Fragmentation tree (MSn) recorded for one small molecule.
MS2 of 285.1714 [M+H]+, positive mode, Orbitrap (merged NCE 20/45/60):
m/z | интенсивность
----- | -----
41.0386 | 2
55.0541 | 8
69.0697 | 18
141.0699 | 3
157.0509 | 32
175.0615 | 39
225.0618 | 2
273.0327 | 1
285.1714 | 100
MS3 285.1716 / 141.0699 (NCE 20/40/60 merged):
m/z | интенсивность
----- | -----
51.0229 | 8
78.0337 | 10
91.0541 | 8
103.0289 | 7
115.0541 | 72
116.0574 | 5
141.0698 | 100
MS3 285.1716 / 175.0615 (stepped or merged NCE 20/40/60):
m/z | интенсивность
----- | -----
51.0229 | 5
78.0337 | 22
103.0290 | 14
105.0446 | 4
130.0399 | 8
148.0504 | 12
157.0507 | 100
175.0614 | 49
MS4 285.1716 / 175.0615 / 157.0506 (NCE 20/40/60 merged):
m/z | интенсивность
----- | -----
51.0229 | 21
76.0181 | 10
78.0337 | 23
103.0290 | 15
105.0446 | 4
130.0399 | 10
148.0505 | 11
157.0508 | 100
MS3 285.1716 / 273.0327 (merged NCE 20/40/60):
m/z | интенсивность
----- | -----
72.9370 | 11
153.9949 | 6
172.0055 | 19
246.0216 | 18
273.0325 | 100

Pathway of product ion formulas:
C16H21N4O+, minus C8H14 gives C8H7N4O+, minus H2O gives C8H5N4+
What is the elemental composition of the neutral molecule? C16H20N4O. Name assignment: 7-(2-cyclohexylethyl)-6-(hydroxymethyl)-7H-pyrrolo[2,3-d]pyrimidine-2-carbonitrile. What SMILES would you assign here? N#Cc1ncc2cc(CO)n(CCC3CCCCC3)c2n1.
